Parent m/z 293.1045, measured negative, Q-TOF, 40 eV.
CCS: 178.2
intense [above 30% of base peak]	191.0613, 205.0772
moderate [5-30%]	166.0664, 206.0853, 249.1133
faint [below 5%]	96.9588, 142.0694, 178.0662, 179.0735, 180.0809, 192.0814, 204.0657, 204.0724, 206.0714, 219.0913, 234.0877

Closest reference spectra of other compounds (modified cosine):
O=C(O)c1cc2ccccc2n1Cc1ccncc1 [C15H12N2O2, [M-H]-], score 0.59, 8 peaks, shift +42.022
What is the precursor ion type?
[M-H]-
What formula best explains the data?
C16H14N4O2
Give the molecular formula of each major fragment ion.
249.1133 C15H13N4-; 166.0664 C12H8N-
Identify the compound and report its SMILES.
Cc1c(C=Cc2cnnn2C)nc2ccccc2c1C(=O)O
So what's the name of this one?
3-methyl-2-[2-(1-methyl-1H-1,2,3-triazol-5-yl)ethenyl]quinoline-4-carboxylic acid
